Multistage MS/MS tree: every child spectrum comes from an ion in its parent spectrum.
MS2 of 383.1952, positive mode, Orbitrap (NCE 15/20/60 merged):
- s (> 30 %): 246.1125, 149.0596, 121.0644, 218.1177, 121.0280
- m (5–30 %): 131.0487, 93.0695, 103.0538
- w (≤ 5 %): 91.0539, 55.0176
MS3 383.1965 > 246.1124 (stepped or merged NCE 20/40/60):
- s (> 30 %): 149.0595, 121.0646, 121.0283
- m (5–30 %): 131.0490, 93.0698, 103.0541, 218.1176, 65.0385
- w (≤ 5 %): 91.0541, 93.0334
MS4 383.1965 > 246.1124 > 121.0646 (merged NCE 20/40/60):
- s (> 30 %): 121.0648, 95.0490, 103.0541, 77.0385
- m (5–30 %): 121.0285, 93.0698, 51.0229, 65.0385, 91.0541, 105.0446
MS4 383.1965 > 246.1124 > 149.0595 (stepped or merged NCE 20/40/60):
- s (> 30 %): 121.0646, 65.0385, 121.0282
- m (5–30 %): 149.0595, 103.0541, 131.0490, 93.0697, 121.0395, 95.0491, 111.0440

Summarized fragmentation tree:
C22H27N2O4+ -(C8H11NO)-> C14H16NO3+ -(C6H7NO2)-> C8H9O+
C22H27N2O4+ -(C8H11NO)-> C14H16NO3+ -(C5H7NO)-> C9H9O2+
ADDUCT	[M+H]+
FORMULA	C22H26N2O4
SMILES	CCOc1ccccc1C(=O)N1CCCC1C(=O)NCCc1ccc(O)cc1
